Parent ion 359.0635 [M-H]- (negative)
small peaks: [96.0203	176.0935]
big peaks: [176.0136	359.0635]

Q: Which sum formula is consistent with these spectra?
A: C13H14F2N4O4S
Q: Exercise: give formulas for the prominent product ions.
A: 176.0136 C4H6N3O3S-
Q: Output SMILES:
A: CS(=O)(=O)Cc1noc(NC(=O)NCCc2cc(F)ccc2F)n1
Q: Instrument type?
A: Bruker timsTOF Pro 2
Q: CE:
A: 20 eV
Q: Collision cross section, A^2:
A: 177.6
